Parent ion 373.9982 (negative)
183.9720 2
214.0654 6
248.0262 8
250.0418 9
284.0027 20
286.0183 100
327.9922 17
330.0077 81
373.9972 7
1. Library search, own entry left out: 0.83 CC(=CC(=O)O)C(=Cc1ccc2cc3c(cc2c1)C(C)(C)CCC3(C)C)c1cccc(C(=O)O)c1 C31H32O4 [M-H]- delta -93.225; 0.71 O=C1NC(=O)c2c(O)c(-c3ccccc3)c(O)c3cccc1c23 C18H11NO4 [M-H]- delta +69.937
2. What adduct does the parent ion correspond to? [M-H]-
3. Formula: C18H11Cl2NO4
4. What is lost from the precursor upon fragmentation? CO2 (carbon dioxide) to 330.0077; CH2O2 (formic acid (or H2O + CO)) to 327.9922
5. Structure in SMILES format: O=C(O)C(=Cc1c(C(=O)O)[nH]c2cc(Cl)cc(Cl)c12)c1ccccc1
6. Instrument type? Orbitrap ID-X
7. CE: NCE 15/20/60 merged
